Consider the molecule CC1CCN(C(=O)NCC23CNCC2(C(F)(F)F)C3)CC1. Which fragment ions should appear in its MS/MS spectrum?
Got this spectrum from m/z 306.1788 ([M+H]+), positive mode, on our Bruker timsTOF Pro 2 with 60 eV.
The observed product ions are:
strong (>30%): 83.0857 94.0658 100.1127 164.0689
medium (5-30%): 80.0498 81.0708 84.0809 95.0299 95.0733 97.0453 98.0970 104.0313 115.0359 116.0307 124.0370 124.0564 126.0919 127.0362 144.0621 162.0523
Ion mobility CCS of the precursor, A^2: 166.1
